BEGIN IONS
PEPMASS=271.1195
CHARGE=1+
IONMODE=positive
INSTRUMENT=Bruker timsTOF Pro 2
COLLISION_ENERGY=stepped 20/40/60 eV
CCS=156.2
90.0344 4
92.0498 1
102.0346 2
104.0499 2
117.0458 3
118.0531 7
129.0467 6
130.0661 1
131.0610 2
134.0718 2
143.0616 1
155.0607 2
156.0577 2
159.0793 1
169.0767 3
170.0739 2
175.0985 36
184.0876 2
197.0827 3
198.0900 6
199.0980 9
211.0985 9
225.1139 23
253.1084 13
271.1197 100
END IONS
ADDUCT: [M+H]+
NEUTRAL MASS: 270.1117
CANDIDATE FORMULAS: C11H23FO2S2 (-0.5 ppm), C6H16ClFN8O (+1.0 ppm), C14H14N4O2 (+2.0 ppm), C12H19N2O3P (-4.1 ppm); 21 CHNOPSFCl formulas within 10 ppm
FORMULA: C14H14N4O2
SMILES: Cc1nc2c3ccccc3nc(CCCC(=O)O)n2n1
NAME: 4-{2-methyl-[1,2,4]triazolo[1,5-c]quinazolin-5-yl}butanoic acid
